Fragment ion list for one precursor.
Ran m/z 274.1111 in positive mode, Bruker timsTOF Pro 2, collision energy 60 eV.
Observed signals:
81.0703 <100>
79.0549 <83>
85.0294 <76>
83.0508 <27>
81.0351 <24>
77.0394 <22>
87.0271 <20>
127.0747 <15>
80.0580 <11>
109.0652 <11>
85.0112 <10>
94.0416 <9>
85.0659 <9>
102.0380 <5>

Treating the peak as [M+H]+ leaves a neutral of 274.1111 - 1.0073 = 273.1038 Da.
10 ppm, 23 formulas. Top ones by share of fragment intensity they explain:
C10H13F2N5O2 +0.3 ppm, 91%
C12H19NO4S +1.3 ppm, 97%
C11H17FN3O2P -1.5 ppm, 89%
C7H14F3N5O3 -3.8 ppm, 89%
C12H16FNO5 +9.4 ppm, 89%
m/z 87.0271 fits C12H19NO4S (as C4H7S+) and rules out C10H13F2N5O2.
best_formula=C12H19NO4S ppm_error=+1.3 rdbe=4
Here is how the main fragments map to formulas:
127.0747 C7H11O2+, loss of C5H9NO2S
109.0652 C7H9O+, loss of C5H11NO3S
87.0271 C4H7S+, loss of C8H13NO4
85.0294 C4H5O2+, loss of C8H15NO2S
83.0508 C5H7O+, loss of C7H13NO3S
81.0703 C6H9+, loss of C6H11NO4S
81.0351 C5H5O+, loss of C7H15NO3S
79.0549 C6H7+, loss of C6H13NO4S
77.0394 C6H5+, loss of C6H15NO4S
Fragmentation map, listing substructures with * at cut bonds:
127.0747 *C(=O)CCC1CCCO1
87.0271 *C1(*)CCSC1
83.0508 *CC1CCCO1
Result: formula C12H19NO4S, SMILES O=C(CCC1CCCO1)NC1(C(=O)O)CCSC1
